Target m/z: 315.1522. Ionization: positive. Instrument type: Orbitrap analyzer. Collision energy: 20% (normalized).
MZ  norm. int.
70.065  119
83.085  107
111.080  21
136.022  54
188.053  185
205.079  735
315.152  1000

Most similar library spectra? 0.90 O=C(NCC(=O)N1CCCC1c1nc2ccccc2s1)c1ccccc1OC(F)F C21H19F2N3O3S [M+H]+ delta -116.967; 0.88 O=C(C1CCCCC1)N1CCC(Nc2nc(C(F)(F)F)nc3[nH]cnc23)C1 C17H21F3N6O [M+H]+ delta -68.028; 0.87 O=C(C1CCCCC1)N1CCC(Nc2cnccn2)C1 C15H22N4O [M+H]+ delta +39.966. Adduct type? [M+H]+. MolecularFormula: C18H22N2OS. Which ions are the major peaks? 205.079 C11H13N2S+; 188.053 C11H10NS+; 136.022 C7H6NS+; 83.085 C6H11+; 70.065 C4H8N+. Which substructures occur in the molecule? amide; benzene ring; pyrrolidine; thiazole. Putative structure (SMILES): O=C(C1CCCCC1)N1CCCC1c1nc2ccccc2s1.
